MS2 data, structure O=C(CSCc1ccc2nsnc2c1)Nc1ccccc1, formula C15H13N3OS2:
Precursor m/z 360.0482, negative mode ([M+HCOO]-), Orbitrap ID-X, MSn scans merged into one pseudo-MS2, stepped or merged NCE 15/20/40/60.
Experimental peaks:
mz,intensity
314.042,100
280.055,73
252.060,11
195.005,43
188.005,15
179.982,57
175.021,22
161.018,19
134.061,12
131.038,8
92.050,59
41.003,29
